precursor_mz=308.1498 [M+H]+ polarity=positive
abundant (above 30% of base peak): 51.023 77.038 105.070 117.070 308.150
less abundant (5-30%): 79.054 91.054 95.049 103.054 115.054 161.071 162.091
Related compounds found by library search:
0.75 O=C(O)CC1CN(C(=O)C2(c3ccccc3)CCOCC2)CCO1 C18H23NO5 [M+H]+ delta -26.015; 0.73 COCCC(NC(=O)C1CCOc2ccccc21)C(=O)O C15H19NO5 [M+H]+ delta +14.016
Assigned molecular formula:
C17H17N5O
Which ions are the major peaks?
162.091 C10H12NO+; 105.070 C8H9+; 103.054 C8H7+; 91.054 C7H7+; 79.054 C6H7+; 77.038 C6H5+
Predicted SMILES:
CC(NC(=O)Cn1nnc(-c2ccccc2)n1)c1ccccc1
Instrument:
Orbitrap ID-X, MSn scans merged into one pseudo-MS2
Collision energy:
merged NCE 20/30/40/60
